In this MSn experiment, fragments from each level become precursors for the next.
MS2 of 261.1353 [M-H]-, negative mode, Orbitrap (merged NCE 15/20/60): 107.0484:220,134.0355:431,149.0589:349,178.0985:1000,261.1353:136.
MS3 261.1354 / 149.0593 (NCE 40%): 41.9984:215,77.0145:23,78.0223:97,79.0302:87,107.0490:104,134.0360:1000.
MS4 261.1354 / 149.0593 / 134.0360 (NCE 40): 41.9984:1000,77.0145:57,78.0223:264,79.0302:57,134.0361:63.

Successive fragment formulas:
C13H17N4O2-, minus C6H10NO gives C7H7N3O-, minus CH3 gives C6H4N3O-
Proposed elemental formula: C13H18N4O2
What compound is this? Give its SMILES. CCN(C(C)=O)c1ccc(NC(=O)NC2CC2)cn1
